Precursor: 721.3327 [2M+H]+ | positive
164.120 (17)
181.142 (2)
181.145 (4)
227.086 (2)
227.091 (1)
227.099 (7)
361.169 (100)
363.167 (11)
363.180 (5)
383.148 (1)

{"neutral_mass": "360.1620", "formula": "C18H24N4O2S", "precursor_ion": "C36H49N8O4S2+", "fragments": "361.169 C18H25N4O2S+, 181.145 C9H17N4+, 164.120 C9H14N3+", "smiles": "CC(C)c1nc2n(n1)CCCC2NS(=O)(=O)C1Cc2ccccc2C1", "instrument": "Bruker timsTOF Pro 2", "collision_energy": "20/40/60 eV combined"}
